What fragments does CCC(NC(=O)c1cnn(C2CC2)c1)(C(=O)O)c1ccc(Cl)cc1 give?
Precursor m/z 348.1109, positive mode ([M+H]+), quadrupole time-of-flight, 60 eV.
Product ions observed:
168.059 3 C9H11ClN+
153.034 2
141.011 10 C7H6ClO+
135.056 100 C7H7N2O+
125.016 15 C7H6Cl+
116.062 6 C9H8+
115.055 3 C9H7+
113.015 9 C6H6Cl+
95.024 35 C4H3N2O+
89.038 3
77.039 11 C6H5+
CCS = 183.2
